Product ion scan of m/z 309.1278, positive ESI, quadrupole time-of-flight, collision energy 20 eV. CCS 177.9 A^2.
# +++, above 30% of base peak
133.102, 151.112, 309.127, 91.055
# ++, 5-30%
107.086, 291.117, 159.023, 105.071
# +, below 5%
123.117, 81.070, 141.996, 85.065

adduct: [M+H]+
neutral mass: 308.1195
precursor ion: C15H21N2O3S+
fragments: 291.117 C15H19N2O2S+, 151.112 C10H15O+, 133.102 C10H13+, 123.117 C9H15+, 107.086 C8H11+, 105.071 C8H9+, 91.055 C7H7+, 81.070 C6H9+
neutral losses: H2O (water) to 291.117
formula: C15H20N2O3S
rdbe: 7
smiles: O=C(O)c1csc(CNC(=O)C2CC2C2CCCCC2)n1
